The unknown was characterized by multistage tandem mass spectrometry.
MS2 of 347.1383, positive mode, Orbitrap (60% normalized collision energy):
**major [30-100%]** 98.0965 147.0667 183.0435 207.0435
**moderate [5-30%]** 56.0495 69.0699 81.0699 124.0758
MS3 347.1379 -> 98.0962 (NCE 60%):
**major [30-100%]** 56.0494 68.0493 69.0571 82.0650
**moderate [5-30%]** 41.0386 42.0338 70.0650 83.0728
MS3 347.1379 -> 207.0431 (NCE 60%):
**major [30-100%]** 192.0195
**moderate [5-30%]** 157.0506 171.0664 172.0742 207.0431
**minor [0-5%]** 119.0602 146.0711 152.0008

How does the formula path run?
C16H20ClN6O+ -(C10H8ClN5O)-> C6H12N+
C16H20ClN6O+ -(C7H12N2O)-> C9H8ClN4+
1. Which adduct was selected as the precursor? [M+H]+
2. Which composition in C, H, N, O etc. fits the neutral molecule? C16H19ClN6O
3. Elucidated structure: CC1CCN(C(=O)CC#N)CC1N(C)c1nc(Cl)nc2[nH]ccc12
